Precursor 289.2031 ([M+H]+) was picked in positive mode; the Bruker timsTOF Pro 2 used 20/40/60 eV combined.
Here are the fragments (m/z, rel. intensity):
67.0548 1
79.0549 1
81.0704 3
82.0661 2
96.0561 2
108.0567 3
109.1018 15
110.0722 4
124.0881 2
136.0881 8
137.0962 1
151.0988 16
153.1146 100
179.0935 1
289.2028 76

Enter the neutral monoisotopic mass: 288.1950
Proposed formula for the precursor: C16H25N4O+
Composition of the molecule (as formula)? C16H24N4O
Deduced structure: C12CCC(C(=O)N3CCC(c4nnc[nH]4)CC3)CCC1C2
Known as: 1-[(1R,7S)-bicyclo[5.1.0]octane-4-carbonyl]-4-(4H-1,2,4-triazol-3-yl)piperidine
